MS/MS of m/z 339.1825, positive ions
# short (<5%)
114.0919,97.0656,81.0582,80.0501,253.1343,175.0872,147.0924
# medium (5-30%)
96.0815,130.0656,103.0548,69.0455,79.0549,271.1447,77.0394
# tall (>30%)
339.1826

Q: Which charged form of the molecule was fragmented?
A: [M+H]+
Q: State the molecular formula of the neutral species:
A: C19H22N4O2
Q: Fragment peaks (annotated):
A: 130.0656 C9H8N+; 103.0548 C8H7+; 96.0815 C6H10N+; 79.0549 C6H7+; 69.0455 C3H5N2+
Q: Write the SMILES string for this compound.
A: N#CCc1ccccc1CC(=O)NC1CC(Cn2ccnc2)CC1O
Q: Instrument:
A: Bruker timsTOF Pro 2
Q: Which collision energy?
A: 20/40/60 eV combined
Q: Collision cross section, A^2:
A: 177.7
